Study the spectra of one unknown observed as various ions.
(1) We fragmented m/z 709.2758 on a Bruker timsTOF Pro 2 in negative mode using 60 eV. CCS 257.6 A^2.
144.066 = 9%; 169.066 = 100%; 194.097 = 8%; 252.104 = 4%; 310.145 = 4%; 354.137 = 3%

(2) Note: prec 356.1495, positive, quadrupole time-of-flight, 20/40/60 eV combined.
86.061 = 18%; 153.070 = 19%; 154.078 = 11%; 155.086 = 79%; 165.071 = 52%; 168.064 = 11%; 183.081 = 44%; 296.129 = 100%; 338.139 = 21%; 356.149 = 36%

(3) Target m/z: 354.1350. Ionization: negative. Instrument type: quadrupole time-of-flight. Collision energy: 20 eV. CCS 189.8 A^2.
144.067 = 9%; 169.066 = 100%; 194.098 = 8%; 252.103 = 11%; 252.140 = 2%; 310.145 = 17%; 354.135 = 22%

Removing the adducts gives 355.1415 from 709.2758 as [2M-H]-, 355.1422 from 356.1495 as [M+H]+, 355.1423 from 354.1350 as [M-H]-.
Formula: C20H21NO5
Fragments: from the [2M-H]- precursor, 310.145 C19H20NO3-, 252.104 C16H14NO2-, 194.097 C14H12N-, 169.066 C12H9O-, 144.066 C6H10NO3-
Name: 2-[4-(2-{[1,1'-biphenyl]-2-yloxy}acetyl)morpholin-3-yl]acetic acid
Smiles: O=C(O)CC1COCCN1C(=O)COc1ccccc1-c1ccccc1
